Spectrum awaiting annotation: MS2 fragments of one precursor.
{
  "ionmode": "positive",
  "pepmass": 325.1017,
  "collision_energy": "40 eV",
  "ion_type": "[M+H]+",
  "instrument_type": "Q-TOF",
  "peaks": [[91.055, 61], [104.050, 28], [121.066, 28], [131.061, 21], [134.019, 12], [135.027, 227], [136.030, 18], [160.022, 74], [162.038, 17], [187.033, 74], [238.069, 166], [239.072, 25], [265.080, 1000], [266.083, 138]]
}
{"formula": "C18H16N2O2S", "smiles": "n1c(-c2ccccc2)csc1NC(=O)C(OC)c1ccccc1", "name": "2-methoxy-2-phenyl-N-(4-phenyl-1,3-thiazol-2-yl)acetamide"}
